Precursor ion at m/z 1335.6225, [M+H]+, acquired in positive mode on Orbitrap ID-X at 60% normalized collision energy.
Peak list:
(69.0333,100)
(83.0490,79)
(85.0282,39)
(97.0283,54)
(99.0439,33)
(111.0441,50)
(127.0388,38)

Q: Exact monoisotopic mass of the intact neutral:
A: 1334.6143
Q: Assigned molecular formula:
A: C63H98O30
Q: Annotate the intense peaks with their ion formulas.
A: 127.0388 C6H7O3+, 99.0439 C5H7O2+, 97.0283 C5H5O2+, 85.0282 C4H5O2+, 69.0333 C4H5O+
Q: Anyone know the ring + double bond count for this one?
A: 15
Q: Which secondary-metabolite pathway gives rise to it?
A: Terpenoids / Triterpenoids / Oleanane triterpenoids
Q: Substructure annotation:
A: lactone; alcohol; glycoside
Q: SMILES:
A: CC1OC2OC3C(OCC(O)C3O)OC(=O)C34CCC(C)(C)CC3C3=CCC5C6(C)CC(O)C(OC7OC(CO)C(O)C(O)C7OC7OCC(OC(=O)CC(C)(O)CC(=O)OC1C(OC1OCC(O)C(O)C1O)C2O)C(O)C7O)C(C)(CO)C6CCC5(C)C3(C)CC4O
Q: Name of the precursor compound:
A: Tubeimoside II
